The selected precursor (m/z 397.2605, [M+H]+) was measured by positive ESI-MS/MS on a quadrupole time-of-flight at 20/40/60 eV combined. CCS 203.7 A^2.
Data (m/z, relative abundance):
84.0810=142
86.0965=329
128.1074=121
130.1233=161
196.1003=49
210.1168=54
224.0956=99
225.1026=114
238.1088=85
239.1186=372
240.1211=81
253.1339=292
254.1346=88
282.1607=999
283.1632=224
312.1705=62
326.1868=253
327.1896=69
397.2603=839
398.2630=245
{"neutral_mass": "396.2525", "precursor_ion": "C23H33N4O2+", "fragments": "326.1868 C19H24N3O2+, 282.1607 C17H20N3O+, 253.1339 C16H17N2O+, 239.1186 C15H15N2O+, 86.0965 C5H12N+", "diagnostic_ions": "84.0810 = tetrahydropyridinium (piperidine type)", "formula": "C23H32N4O2", "rdbe": "10", "groups": "alcohol, methoxy, tertiary amine, benzene ring, piperidine, pyrimidine", "name": "1-[cyclopropyl(methyl)amino]-3-{4-[4-(4-methoxyphenyl)pyrimidin-2-yl]piperidin-1-yl}propan-2-ol", "smiles": "C1CC(c2nccc(-c3ccc(OC)cc3)n2)CCN1CC(O)CN(C)C1CC1"}
